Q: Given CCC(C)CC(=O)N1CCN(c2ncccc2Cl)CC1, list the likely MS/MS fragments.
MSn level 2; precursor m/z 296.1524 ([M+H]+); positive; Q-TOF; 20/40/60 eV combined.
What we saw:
DOMINANT: 155.0375 [C7H8ClN2+]; 198.0800 [C9H13ClN3+] | INTERMEDIATE: 111.9953 [C5H3ClN+]; 296.1537 [C15H23ClN3O+] | MINOR: 119.0602 [C7H7N2+]; 128.0263; 129.0220 [C5H6ClN2+]
